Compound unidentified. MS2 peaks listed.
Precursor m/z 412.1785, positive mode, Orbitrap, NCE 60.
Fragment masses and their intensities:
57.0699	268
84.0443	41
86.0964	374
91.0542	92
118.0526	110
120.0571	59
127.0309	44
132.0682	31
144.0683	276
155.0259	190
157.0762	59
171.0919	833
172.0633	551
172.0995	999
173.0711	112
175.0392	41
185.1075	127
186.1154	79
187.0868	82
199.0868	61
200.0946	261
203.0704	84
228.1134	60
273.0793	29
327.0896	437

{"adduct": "[M+H]+", "precursor_ion": "C23H27ClN3O2+", "diagnostic_ions": "57.0699 = butyl cation", "formula": "C23H26ClN3O2", "rdbe": "12", "groups": "lactam; benzene ring; imidazole; aryl chloride", "smiles": "CC(C)(C)N1CC(c2nc3ccccc3n2CCOc2ccccc2Cl)CC1=O"}
